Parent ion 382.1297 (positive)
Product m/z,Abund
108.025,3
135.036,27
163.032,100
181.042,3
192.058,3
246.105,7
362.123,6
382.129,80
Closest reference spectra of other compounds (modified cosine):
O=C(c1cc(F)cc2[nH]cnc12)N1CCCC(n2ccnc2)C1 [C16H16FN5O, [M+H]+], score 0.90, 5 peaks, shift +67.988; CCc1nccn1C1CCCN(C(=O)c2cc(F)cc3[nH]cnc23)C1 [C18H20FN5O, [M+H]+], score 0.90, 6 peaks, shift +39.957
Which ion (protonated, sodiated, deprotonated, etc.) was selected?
[M+H]+
Which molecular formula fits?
C17H15F4N5O
Key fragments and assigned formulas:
362.123 C17H15F3N5O+, 246.105 C13H13FN3O+, 163.032 C8H4FN2O+
Top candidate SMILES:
O=C(c1nc2ccccn2c1F)N1CCC(n2ccc(C(F)(F)F)n2)CC1
Instrument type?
Bruker timsTOF Pro 2
Collision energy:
20/40/60 eV combined
CCS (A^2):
172.8
